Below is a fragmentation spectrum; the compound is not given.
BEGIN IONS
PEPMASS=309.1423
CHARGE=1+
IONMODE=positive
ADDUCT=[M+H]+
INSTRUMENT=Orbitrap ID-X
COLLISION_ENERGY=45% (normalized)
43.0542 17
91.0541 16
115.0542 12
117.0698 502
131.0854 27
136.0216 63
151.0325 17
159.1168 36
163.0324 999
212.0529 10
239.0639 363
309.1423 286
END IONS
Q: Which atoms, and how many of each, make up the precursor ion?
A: C19H21N2S+
Q: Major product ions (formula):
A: 239.0639 C14H11N2S+, 163.0324 C8H7N2S+, 117.0698 C9H9+
Q: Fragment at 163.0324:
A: C8H7N2S+
Q: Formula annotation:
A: C19H20N2S
Q: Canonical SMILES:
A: CC(C)C1CN2C(=NC1c1ccccc1)Sc1ccccc12
